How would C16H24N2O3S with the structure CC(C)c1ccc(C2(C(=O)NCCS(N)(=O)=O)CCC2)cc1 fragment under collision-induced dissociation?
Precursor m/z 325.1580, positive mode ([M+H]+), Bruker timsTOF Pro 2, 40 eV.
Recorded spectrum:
145.1021 100 C11H13+
131.0863 20 C10H11+
173.1332 15 C13H17+
117.0708 7 C9H9+
130.0781 5 C10H10+
129.0707 4 C10H9+
91.0548 3 C7H7+
105.0704 2 C8H9+
